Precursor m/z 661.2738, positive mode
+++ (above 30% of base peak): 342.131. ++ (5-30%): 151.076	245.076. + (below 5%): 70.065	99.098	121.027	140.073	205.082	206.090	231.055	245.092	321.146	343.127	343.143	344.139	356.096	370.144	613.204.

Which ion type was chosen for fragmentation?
[2M+Na]+
Exact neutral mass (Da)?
319.1420
Provide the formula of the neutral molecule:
C17H21NO5
Inferred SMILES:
O=C(O)C1CCCN1C(=O)c1ccc(OCC2CCCO2)cc1
MS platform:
Bruker timsTOF Pro 2
CE:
60 eV
CCS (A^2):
253.2
